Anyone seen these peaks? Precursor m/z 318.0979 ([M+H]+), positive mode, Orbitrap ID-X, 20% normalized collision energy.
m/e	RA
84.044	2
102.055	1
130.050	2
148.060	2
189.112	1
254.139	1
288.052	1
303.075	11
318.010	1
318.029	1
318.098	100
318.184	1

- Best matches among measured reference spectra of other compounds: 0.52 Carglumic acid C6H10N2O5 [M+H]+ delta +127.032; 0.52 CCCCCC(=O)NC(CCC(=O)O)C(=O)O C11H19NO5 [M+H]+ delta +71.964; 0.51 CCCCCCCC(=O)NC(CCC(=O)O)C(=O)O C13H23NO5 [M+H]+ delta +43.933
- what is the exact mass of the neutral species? 317.0899
- Elemental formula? C16H15NO6
- MS2 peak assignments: 303.075 C15H13NO6+
- Detected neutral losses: CH3 (a methyl radical) to 303.075
- Natural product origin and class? Alkaloids > Anthranilic acid alkaloids > Acridone alkaloids
- Structure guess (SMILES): COc1c(O)ccc2c(=O)c3c(O)cc(O)c(OC)c3n(C)c12
- What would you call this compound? buxifoliadine-H
- Producing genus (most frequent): Atalantia
